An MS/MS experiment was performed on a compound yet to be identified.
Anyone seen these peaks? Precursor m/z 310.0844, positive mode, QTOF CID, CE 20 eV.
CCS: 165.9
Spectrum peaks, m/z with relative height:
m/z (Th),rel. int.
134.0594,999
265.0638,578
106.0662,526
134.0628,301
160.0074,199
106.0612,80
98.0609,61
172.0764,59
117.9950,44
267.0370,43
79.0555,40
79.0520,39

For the [M+H]+ case the neutral comes to 310.0844 - 1.0073 = 309.0771 Da.
Elemental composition C13H15N3O4S (-3.9 ppm, RDBE 8), picked from 56 formulas within 10 ppm.
Fragment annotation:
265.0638 C12H13N2O3S+, loss of formamide (or NH3 + CO) (CH3NO)
160.0074 C5H6NO3S+, loss of C8H10N2O
134.0594 C8H8NO+, loss of C5H8N2O3S
106.0662 C7H8N+, loss of C6H8N2O4S
98.0609 C5H8NO+, loss of C8H8N2O3S
Likely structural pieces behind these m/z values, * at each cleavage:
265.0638 *C(NS(=O)(=O)c1c(C)noc1C)c1ccccc1
160.0074 *S(=O)(=O)c1c(C)noc1C
134.0594 *C(C(N)=O)c1ccccc1
106.0662 *NC(*)c1ccccc1
Identified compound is 2-(3,5-dimethyl-1,2-oxazole-4-sulfonamido)-2-phenylacetamide; C13H15N3O4S; Cc1noc(C)c1S(=O)(=O)NC(C(N)=O)c1ccccc1
